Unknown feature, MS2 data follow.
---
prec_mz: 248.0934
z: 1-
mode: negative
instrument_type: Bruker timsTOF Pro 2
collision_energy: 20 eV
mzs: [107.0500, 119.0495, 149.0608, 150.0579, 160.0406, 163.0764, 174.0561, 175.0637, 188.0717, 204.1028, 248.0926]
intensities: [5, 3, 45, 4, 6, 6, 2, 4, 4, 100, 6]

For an [M-H]- ion, the uncharged species has mass 248.0934 + 1.0073 = 249.1007 Da.
Against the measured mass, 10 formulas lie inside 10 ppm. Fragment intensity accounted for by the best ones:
C13H15NO4 +2.3 ppm, 96%
C10H16FNO5 -2.3 ppm, 3%
C8H16ClN5O2 +5.7 ppm, 38%
C7H16N5O3P +6.4 ppm, 42%
C11H12FN5O -7.7 ppm, 3%
best_formula=C13H15NO4 ppm_error=+2.3 rdbe=7
Assign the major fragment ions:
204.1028 C12H14NO2-, loss of carbon dioxide (CO2)
188.0717 C11H10NO2-, loss of acetic acid (C2H4O2)
175.0637 C10H9NO2-, loss of C3H5O2
160.0406 C9H6NO2-, loss of C4H8O2
150.0579 C8H8NO2-, loss of C5H6O2
107.0500 C7H7O-, loss of C6H7NO3
Suggested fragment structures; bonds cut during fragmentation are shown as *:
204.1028 *CC1(NC(=O)c2cccc(OC)c2)CC1
188.0717 *C1(NC(=O)c2cccc(OC)c2)CC1
175.0637 *Oc1cccc(C(=O)NC2(*)CC2)c1
150.0579 *NC(=O)c1cccc(OC)c1
Formula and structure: C13H15NO4; COc1cccc(C(=O)NC2(CC(=O)O)CC2)c1
